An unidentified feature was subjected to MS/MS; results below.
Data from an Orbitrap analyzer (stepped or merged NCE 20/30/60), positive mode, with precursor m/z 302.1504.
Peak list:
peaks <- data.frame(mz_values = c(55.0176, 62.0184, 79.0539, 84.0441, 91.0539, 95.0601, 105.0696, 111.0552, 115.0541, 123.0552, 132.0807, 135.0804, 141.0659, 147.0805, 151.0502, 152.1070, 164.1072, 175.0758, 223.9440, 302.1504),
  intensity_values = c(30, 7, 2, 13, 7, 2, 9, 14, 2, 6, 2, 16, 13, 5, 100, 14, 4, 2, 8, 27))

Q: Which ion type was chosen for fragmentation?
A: [M+H]+
Q: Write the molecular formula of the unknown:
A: C16H19N3O3
Q: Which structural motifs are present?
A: amide, methoxy, benzene ring, pyrimidine
Q: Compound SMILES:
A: COc1ccccc1CCNC(=O)Cn1cnc(C)cc1=O
